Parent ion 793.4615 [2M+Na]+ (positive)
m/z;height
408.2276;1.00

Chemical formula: C22H31N3O3
What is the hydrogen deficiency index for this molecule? 9
Instrument: Bruker timsTOF Pro 2
Collision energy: stepped 20/40/60 eV
CCS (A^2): 273.4
